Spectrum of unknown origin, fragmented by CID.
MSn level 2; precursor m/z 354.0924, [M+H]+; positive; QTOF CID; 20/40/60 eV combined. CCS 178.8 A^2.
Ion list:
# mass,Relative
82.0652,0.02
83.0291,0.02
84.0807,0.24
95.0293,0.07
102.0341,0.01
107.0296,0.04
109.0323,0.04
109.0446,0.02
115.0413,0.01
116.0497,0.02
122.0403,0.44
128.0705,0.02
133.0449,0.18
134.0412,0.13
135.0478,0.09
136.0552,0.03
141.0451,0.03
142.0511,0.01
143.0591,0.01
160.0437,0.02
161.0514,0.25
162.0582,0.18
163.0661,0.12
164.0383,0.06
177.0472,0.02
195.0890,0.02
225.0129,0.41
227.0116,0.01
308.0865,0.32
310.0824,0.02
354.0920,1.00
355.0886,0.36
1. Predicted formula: C15H16FN3O4S
2. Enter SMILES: O=C(O)C1CCCCN1S(=O)(=O)c1cnn(-c2ccccc2F)c1
